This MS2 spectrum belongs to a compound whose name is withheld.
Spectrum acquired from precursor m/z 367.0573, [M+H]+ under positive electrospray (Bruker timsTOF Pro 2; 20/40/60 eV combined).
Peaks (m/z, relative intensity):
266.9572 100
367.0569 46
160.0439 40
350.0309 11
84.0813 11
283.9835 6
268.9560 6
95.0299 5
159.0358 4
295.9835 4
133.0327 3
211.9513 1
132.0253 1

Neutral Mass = 366.0492
Precursor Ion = C15H17BrFN4O+
Formula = C15H16BrFN4O
Rdbe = 9
Groups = amide, primary amine, benzene ring, piperidine, pyrazole, aryl fluoride, aryl bromide
Smiles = c1cc(F)ccc1-n1cc(Br)c(C(=O)N2CCC(N)CC2)n1
